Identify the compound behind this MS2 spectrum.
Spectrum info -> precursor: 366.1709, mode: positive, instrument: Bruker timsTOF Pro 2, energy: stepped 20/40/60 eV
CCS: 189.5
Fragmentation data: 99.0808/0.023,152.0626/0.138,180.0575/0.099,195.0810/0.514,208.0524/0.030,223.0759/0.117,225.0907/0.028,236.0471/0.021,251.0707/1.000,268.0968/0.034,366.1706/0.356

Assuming [M+H]+, subtracting the adduct gives 366.1709 - 1.0073 = 365.1636 Da for the neutral.
Got 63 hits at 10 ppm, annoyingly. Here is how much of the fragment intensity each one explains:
C13H25FN5O4P +2.2 ppm, 96%
C22H23NO4 +2.5 ppm, 99%
C12H21F2N7O4 +3.6 ppm, 92%
Formula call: C22H23NO4 | +2.5 ppm | RDBE 12
Going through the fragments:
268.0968 C16H14NO3+, loss of C6H10O
251.0707 C16H11O3+, loss of C6H13NO
223.0759 C15H11O2+, loss of C7H13NO2
208.0524 C14H8O2+, loss of C8H16NO2
195.0810 C14H11O+, loss of C8H13NO3
180.0575 C13H8O+, loss of C9H16NO3
Solution: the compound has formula C22H23NO4 and SMILES o1c(C(=O)NC(C)C2CCCO2)c(-c2ccccc2)c2ccc(OC)cc12.
A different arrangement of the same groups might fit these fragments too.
